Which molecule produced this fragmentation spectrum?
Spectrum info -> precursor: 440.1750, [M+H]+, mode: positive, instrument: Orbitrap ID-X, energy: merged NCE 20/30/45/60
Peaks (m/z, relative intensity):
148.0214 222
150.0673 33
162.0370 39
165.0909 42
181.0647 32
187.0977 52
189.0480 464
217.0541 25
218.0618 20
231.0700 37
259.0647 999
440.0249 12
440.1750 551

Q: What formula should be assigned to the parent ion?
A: C22H26N5O3S+
Q: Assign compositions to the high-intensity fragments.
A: 259.0647 C12H11N4OS+, 187.0977 C10H11N4+, 165.0909 C10H13O2+
Q: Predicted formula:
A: C22H25N5O3S
Q: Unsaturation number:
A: 13
Q: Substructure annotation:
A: amide, methoxy, aniline nitrogen, thioether, benzene ring
Q: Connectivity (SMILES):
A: COc1ccc(CCNC(=O)CSc2nnc3n2CCN3c2ccccc2)cc1OC
